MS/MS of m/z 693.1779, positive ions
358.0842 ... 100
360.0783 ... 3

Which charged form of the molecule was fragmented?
[2M+Na]+
Molecular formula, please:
C15H17N3O4S
What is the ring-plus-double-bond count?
9
Instrument:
Bruker timsTOF Pro 2
Collision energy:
40 eV
CCS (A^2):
239.3
